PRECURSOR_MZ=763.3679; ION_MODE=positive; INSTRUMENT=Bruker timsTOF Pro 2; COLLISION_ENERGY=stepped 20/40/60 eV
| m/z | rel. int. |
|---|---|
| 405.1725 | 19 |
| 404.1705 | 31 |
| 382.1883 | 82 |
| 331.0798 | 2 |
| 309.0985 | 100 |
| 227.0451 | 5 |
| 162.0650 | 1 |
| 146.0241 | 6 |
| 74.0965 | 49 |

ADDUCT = [2M+H]+
NEUTRAL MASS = 381.1801
FORMULA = C20H23N5O3
SMILES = CCN(CC)C(=O)c1ccccc1NC(=O)c1cc(Cn2cc(C)cn2)on1
